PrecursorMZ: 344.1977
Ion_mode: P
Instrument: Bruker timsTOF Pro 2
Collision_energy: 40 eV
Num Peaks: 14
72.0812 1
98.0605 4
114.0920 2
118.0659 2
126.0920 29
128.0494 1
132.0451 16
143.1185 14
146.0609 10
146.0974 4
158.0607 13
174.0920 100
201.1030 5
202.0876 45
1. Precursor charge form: [M+H]+
2. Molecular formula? C19H25N3O3
3. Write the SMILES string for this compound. O=C(CCC1Cc2ccccc2NC1=O)NCCC(=O)N1CCCC1
